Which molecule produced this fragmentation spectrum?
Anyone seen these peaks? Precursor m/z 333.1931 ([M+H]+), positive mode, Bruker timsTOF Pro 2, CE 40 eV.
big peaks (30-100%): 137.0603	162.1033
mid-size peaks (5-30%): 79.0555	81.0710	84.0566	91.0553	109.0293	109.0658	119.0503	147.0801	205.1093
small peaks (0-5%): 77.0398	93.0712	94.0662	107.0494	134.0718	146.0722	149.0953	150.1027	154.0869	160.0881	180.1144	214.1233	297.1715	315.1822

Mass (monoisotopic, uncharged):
332.1848
Give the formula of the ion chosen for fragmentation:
C17H25N4O3+
Label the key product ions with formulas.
205.1093 C10H13N4O+, 162.1033 C9H12N3+, 137.0603 C8H9O2+
Label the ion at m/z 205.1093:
C10H13N4O+
So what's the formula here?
C17H24N4O3
IHD?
8
Inferred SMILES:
CC(C)c1ccoc1C(=O)NCC1CC(c2nncn2C)CC1O
